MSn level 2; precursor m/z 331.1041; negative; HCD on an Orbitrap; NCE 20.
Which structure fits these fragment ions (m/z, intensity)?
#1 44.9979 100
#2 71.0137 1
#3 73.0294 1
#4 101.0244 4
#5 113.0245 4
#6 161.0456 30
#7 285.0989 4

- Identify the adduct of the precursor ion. [M+HCOO]-
- Monoisotopic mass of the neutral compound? 286.1053
- Which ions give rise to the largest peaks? 161.0456 C6H9O5-, 113.0245 C5H5O3-, 44.9979 CHO2-
- Determine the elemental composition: C13H18O7
- Natural-product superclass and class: Shikimates and Phenylpropanoids > Phenylpropanoids (C6-C3)
- List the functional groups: alcohol, methoxy, glycoside, benzene ring
- Canonical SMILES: COc1ccc(OC2OC(CO)C(O)C(O)C2O)cc1
- Exam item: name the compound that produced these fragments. Methylarbutin
- Detected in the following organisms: Arctostaphylos uva-ursi
